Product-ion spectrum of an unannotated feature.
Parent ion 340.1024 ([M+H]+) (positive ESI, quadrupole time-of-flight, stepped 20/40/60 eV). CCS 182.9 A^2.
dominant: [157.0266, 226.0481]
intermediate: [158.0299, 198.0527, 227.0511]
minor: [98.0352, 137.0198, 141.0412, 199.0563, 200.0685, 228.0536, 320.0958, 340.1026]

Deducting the [M+H]+ adduct from the precursor gives 340.1024 - 1.0073 = 339.0951 Da.
Formula: C14H12F3N5O2, +2.4 ppm, RDBE 10 (one of 74 candidates at 10 ppm).
Sub-formulas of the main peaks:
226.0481 C11H7F3NO+, loss of C3H6N4O
200.0685 C10H9F3N+, loss of C4H4N4O2
198.0527 C10H7F3N+, loss of C4H6N4O2
98.0352 C3H4N3O+, loss of C11H9F3N2O
Likely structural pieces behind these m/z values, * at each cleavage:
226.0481 *C(=O)c1cc2cc(C(F)(F)F)ccc2n1C
200.0685 *c1cc2cc(C(F)(F)F)ccc2n1C
198.0527 *c1cc2cc(C(F)(F)F)ccc2n1C
98.0352 *Cc1n[nH]c(=O)[nH]1
Everything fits Cn1c(C(=O)NCc2n[nH]c(=O)[nH]2)cc2cc(C(F)(F)F)ccc21, a C14H12F3N5O2 molecule.
